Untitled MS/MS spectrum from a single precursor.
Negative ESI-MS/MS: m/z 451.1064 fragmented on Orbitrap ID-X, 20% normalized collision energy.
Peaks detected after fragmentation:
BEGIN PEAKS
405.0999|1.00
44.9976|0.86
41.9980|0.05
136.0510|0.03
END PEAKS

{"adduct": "[M+HCOO]-", "neutral_mass": "406.1075", "precursor_ion": "C20H18F3N4O3S-", "fragments": "405.0999 C19H16F3N4OS-, 41.9980 CNO-", "formula": "C19H17F3N4OS", "rdbe": "12", "smiles": "NC(=O)c1cnccc1N1CCC(c2nc3cc(C(F)(F)F)ccc3s2)CC1"}
